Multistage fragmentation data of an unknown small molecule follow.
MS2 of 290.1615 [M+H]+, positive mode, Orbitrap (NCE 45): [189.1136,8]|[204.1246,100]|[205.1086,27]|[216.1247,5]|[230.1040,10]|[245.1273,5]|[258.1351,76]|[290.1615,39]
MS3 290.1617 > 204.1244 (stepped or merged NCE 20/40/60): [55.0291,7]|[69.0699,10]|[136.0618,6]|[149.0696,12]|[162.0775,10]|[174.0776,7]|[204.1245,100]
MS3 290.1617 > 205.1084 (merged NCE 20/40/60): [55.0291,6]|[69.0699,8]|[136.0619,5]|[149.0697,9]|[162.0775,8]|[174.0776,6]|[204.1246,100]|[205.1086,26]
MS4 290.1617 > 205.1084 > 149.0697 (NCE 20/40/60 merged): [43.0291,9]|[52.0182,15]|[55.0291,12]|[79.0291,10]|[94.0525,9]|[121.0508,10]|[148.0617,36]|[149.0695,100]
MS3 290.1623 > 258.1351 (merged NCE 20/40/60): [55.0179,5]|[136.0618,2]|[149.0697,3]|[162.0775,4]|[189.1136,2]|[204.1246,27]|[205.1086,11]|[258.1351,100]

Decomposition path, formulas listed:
C14H20N5O2+ -(C4H6O2)-> C10H14N5+
C14H20N5O2+ -(C4H7NO)-> C10H13N4O+
C14H20N5O2+ -(CH4O)-> C13H16N5O+
{"formula": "C14H19N5O2", "smiles": "COCCc1nc(-c2cnc(C3CCCC3)nc2N)no1"}
